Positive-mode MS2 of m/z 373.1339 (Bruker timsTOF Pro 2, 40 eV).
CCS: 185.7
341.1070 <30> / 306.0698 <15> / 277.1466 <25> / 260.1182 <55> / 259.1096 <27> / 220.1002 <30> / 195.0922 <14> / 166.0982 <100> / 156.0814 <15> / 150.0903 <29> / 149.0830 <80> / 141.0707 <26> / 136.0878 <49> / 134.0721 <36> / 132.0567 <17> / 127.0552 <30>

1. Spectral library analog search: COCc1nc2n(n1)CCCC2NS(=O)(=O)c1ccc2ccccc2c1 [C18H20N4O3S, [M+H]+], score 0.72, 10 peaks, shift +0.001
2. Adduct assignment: [M+H]+
3. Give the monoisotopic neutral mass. 372.1256
4. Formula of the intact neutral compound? C18H20N4O3S
5. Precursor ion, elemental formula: C18H21N4O3S+
6. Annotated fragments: 166.0982 C8H12N3O+, 149.0830 C7H9N4+, 136.0878 C7H10N3+, 134.0721 C7H8N3+, 127.0552 C10H7+
7. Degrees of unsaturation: 11
8. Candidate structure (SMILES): COCc1nc2n(n1)CCCC2NS(=O)(=O)c1cccc2ccccc12
